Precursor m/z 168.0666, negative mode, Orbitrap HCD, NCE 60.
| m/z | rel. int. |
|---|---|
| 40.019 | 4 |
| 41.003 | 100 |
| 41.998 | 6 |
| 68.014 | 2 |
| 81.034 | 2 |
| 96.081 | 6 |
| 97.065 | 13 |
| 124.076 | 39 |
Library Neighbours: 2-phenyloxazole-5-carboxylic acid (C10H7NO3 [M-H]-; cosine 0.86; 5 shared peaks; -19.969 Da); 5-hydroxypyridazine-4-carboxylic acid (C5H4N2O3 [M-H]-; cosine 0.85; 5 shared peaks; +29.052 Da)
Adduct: [M-H]-
Candidate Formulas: C8H11NO3 (-0.1 ppm), C6H13F2NS (+1.2 ppm)
Formula: C8H11NO3
Fragments: 124.076 C7H10NO-, 96.081 C6H10N-, 40.019 C2H2N-
Smiles: CC(C)(C)c1ncc(C(=O)O)o1
